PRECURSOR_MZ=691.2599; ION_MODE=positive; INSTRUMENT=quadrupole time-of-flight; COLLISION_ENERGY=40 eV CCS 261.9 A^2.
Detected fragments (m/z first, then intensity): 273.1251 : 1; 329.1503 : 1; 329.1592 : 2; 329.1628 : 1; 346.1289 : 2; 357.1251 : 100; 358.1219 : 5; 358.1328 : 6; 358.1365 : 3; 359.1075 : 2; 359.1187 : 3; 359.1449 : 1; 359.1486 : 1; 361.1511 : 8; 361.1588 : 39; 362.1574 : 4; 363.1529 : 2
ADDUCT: [2M+Na]+
NEUTRAL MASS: 334.1351
FORMULA: C17H22N2O3S
